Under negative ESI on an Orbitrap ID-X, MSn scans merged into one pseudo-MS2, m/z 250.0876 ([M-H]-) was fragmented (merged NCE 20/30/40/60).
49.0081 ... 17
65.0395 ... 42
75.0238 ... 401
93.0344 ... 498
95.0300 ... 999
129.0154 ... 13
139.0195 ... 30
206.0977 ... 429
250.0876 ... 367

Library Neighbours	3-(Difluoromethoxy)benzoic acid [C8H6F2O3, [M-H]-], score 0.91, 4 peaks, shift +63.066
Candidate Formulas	C7H15FN5O2P (+0.5 ppm), C6H11F2N7O2 (+2.6 ppm), C10H19Cl2N3 (-2.9 ppm), C13H14FNO3 (-3.6 ppm); 11 CHNOPSFCl formulas within 5 ppm
Formula	C13H14FNO3
Precursor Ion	C13H13FNO3-
Fragments	206.0977 C12H13FNO-, 95.0300 C6H4F-, 93.0344 C6H5O-
Neutral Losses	CO2 (carbon dioxide) to 206.0977
Groups	carboxylic acid; amide; benzene ring; piperidine; aryl fluoride
Smiles	O=C(O)C1CCCN(C(=O)c2ccccc2F)C1
